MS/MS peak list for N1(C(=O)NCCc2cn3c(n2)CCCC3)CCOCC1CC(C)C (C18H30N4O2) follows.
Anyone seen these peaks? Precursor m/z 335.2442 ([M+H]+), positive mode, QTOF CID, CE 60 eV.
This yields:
mz,rel. int.,ion
80.050,3,C5H6N+
94.053,2,C5H6N2+
95.060,4,C5H7N2+
107.061,29,C6H7N2+
108.068,18,C6H8N2+
121.076,3,C7H9N2+
135.092,2,C8H11N2+
136.100,53,C8H12N2+
149.108,100,C9H13N2+
192.114,46,C10H14N3O+
CCS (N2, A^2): 187.3
